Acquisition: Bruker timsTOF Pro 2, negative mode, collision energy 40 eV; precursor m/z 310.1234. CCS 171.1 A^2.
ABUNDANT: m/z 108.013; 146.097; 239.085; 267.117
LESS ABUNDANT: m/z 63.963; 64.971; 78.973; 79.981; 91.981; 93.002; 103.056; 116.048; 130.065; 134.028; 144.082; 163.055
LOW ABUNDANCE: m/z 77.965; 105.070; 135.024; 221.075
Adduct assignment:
[M-H]-
Proposed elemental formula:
C14H21N3O3S
Label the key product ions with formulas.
267.117 C13H19N2O2S-; 239.085 C11H15N2O2S-; 146.097 C10H12N-; 108.013 C2H6NO2S-; 93.002 C2H5O2S-
Sum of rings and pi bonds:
6
Molecule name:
2-(2-ethanesulfonamidoethyl)-1,2,3,4-tetrahydroisoquinoline-1-carboxamide
Annotated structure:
CCS(=O)(=O)NCCN1CCc2ccccc2C1C(N)=O
